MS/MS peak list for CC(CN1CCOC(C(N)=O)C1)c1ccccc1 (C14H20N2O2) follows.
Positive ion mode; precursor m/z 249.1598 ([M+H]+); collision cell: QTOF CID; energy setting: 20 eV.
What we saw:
86.060  20 <C4H8NO+>; 91.055  68 <C7H7+>; 114.055  2 <C5H8NO2+>; 119.086  39 <C9H11+>; 131.082  35 <C5H11N2O2+>; 143.082  5 <C6H11N2O2+>; 204.139  12 <C13H18NO+>; 249.160  100 <C14H21N2O2+>.
Collision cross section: 155.5
